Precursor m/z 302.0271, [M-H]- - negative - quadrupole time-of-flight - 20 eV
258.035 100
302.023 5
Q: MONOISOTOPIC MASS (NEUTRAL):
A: 303.0332
Q: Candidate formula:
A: C12H14ClNO4S
Q: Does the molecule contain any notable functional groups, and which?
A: carboxylic acid; sulfonamide; benzene ring; pyrrolidine; aryl chloride
Q: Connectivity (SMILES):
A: Cc1ccc(S(=O)(=O)N2CCC(C(=O)O)C2)c(Cl)c1
